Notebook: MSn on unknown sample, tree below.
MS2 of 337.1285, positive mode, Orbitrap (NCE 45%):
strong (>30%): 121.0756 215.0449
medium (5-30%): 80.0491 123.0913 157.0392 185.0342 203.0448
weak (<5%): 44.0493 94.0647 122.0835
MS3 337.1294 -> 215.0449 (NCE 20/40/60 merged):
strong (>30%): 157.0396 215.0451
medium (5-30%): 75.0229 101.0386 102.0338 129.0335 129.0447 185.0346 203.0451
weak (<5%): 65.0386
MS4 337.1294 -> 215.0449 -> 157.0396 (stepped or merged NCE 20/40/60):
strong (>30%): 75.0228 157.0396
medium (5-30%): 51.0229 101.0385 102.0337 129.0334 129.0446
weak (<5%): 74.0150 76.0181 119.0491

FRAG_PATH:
C18H17N4O3+ -(C7H10N2)-> C11H7N2O3+ -(C2H2O2)-> C9H5N2O+
1. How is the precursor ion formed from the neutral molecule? [M+H]+
2. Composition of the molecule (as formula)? C18H16N4O3
3. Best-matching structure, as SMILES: n1ccc(CN(C)C(=O)c2cn[nH]c2-c2ccc3c(c2)OCO3)cc1
